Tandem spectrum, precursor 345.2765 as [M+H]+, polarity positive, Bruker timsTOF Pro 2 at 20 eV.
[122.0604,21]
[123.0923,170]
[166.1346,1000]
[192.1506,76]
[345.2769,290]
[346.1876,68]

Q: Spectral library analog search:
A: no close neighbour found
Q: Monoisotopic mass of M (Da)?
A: 344.2688
Q: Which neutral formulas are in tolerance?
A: C19H32N6 (+1.1 ppm), C16H33FN6O (-2.2 ppm), C18H37ClN4 (-4.2 ppm), C18H36N2O4 (+5.0 ppm), C23H36O2 (-6.7 ppm); 8 CHNOPSFCl formulas within 10 ppm
Q: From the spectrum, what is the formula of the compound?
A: C19H32N6
Q: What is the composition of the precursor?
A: C19H33N6+
Q: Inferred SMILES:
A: CCn1cc(CCN(C)CC2CCCN(C)C2c2ccnn2C)cn1
